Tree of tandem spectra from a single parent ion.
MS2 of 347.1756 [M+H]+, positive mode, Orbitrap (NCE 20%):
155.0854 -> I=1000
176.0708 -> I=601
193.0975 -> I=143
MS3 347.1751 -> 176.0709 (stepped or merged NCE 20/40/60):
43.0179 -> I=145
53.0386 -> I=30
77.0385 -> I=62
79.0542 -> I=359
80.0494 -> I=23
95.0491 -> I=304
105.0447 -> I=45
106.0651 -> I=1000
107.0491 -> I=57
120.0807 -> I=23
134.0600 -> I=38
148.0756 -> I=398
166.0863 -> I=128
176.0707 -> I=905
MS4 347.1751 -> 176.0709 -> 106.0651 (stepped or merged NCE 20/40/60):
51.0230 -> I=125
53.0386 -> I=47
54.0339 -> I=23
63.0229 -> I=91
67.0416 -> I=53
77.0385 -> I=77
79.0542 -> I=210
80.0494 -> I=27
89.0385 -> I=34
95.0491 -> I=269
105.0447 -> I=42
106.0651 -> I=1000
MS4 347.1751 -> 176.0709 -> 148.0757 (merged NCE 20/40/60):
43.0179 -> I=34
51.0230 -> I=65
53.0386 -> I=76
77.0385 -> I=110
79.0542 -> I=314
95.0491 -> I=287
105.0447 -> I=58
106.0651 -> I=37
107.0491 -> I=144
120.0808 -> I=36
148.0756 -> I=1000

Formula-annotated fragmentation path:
C22H23N2O2+ -(C12H13N)-> C10H10NO2+ -(C3H2O2)-> C7H8N+
C22H23N2O2+ -(C12H13N)-> C10H10NO2+ -(CO)-> C9H10NO+
1. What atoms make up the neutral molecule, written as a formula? C22H22N2O2
2. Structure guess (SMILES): CC(=O)Nc1ccc(C)c(C(=O)NC(C)c2cccc3ccccc23)c1
3. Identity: PLpro inhibitor
